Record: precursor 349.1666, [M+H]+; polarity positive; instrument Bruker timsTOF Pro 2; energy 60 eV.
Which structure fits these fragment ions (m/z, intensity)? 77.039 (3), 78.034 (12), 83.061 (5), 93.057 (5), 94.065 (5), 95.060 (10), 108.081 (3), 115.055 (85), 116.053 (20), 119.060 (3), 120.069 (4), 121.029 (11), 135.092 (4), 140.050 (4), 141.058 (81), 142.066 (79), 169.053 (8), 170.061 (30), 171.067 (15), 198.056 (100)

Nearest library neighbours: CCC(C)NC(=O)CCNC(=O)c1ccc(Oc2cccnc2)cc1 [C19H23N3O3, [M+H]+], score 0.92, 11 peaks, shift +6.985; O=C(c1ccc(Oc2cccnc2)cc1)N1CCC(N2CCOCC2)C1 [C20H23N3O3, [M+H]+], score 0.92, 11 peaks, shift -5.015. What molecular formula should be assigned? C20H20N4O2. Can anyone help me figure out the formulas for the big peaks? 198.056 C12H8NO2+, 142.066 C10H8N+, 141.058 C10H7N+. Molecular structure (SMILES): Cn1cc(C2CCCN2C(=O)c2ccc(Oc3cccnc3)cc2)cn1. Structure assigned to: 3-{4-[2-(1-methyl-1H-pyrazol-4-yl)pyrrolidine-1-carbonyl]phenoxy}pyridine.
